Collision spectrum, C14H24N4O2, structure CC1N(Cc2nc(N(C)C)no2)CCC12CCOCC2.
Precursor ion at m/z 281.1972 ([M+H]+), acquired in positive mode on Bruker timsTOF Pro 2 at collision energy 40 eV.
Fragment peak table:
67.054 30 C5H7+
70.065 36 C4H8N+
81.070 27 C6H9+
93.071 45 C7H9+
95.086 69 C7H11+
121.101 21 C9H13+
124.112 175 C8H14N+
138.128 20 C9H16N+
168.139 999 C10H18NO+
